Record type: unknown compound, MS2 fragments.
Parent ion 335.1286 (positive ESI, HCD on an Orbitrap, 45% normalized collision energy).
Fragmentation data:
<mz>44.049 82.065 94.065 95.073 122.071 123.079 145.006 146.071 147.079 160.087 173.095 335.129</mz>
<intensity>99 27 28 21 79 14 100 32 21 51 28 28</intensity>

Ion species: [M+H]+
Formula, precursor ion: C14H19N6O2S+
Which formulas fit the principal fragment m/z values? 160.087 C9H10N3+, 146.071 C8H8N3+, 145.006 C4H5N2O2S+, 122.071 C6H8N3+, 44.049 C2H6N+
To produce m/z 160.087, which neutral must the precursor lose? C5H9N3O2S
From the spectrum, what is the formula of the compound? C14H18N6O2S
Functional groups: aniline nitrogen, sulfonamide, pyrrolidine, pyrazole
Structure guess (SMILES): Cn1cc(S(=O)(=O)N2CC3CN(c4cnccn4)CC3C2)cn1
